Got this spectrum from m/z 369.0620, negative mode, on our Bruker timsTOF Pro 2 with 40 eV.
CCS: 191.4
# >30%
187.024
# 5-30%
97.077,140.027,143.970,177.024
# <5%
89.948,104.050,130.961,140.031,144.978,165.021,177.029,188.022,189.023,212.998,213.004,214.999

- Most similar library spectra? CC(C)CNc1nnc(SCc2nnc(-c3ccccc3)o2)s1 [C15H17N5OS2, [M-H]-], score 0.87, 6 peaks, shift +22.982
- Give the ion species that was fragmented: [M-H]-
- Molecular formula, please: C15H19ClN4OS2
- Composition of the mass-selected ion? C15H18ClN4OS2-
- Equivalents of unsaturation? 8
- Structure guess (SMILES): Cc1ccc(NC(=O)CSc2nnc(NCC(C)C)s2)c(Cl)c1
- Identify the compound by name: N-(2-chloro-4-methylphenyl)-2-({5-[(2-methylpropyl)amino]-1,3,4-thiadiazol-2-yl}sulfanyl)acetamide
